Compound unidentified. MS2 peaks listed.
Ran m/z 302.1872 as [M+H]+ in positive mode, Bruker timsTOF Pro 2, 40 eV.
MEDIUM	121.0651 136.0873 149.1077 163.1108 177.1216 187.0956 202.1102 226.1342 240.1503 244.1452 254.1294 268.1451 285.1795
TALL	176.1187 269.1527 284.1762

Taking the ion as [M+H]+, the neutral mass is 302.1872 - 1.0073 = 301.1799 Da.
Only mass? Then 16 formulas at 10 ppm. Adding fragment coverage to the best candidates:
C8H25FN7O2P +2.6 ppm, 79%
C17H23N3O2 +3.0 ppm, 85%
C10H20FN9O +8.1 ppm, 54%
Going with C17H23N3O2 here - most fragments fit it, +3.0 ppm off, RDBE 8.
Diagnostic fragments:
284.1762 C17H22N3O+, loss of water (H2O)
269.1527 C16H19N3O+, loss of CH5O
240.1503 C15H18N3+, loss of C2H6O2
176.1187 C10H14N3+, loss of C7H10O2
121.0651 C8H9O+, loss of C9H15N3O; methoxybenzyl
Cleaved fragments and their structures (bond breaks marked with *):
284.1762 *C(C)CNc1nc(C)c(Cc2ccc(OC)cc2)c(C)n1
269.1527 *c1ccc(Cc2c(C)nc(NCC(C)O)nc2C)cc1
176.1187 *Cc1c(C)nc(NCC(*)C)nc1C
121.0651 *Cc1ccc(OC)cc1
The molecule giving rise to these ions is c1(Cc2ccc(OC)cc2)c(C)nc(NCC(C)O)nc1C (C17H23N3O2).
